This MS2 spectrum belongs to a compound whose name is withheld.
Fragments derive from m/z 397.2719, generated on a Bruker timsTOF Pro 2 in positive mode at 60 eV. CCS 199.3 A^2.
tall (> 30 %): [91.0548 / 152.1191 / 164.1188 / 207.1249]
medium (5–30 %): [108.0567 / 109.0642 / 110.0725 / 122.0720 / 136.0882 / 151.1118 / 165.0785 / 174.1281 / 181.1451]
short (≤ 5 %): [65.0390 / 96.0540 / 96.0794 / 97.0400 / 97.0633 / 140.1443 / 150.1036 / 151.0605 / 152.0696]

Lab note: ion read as [M+H]+, so M = 397.2719 - 1.0073 = 396.2646 Da.
formula_candidates=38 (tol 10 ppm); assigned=C22H32N6O; error=+2.2 ppm; rdbe=10
Reading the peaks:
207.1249 C10H15N4O+, loss of C12H18N2
164.1188 C9H14N3+, loss of C13H19N3O
152.1191 C8H14N3+, loss of C14H19N3O
122.0720 C6H8N3+, loss of C16H25N3O
91.0548 C7H7+, loss of C15H26N6O; benzyl/tropylium
Fragment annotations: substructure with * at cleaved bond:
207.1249 *C(=O)NCCc1nnc2n1CCCCC2
164.1188 *CCc1nnc2n1CCCCC2
152.1191 *Cc1nnc2n1CCCCC2
91.0548 *Cc1ccccc1
The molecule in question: 1-(1-benzylpiperidin-4-yl)-3-(2-{5H,6H,7H,8H,9H-[1,2,4]triazolo[4,3-a]azepin-3-yl}ethyl)urea (C22H32N6O), SMILES O=C(NCCc1nnc2n1CCCCC2)NC1CCN(Cc2ccccc2)CC1.
